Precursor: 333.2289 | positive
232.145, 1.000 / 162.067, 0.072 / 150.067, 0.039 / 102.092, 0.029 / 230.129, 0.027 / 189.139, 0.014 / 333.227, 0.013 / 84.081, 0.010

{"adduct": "[M+H]+", "formula": "C18H28N4O2", "fragments": "232.145 C13H18N3O+, 162.067 C8H8N3O+, 150.067 C7H8N3O+", "rdbe": "7", "smiles": "N(CCO)(C(=O)NCc1ccnc(N2CCCCCC2)c1)C1CC1", "instrument": "Bruker timsTOF Pro 2", "collision_energy": "40 eV", "ccs": "182.1"}
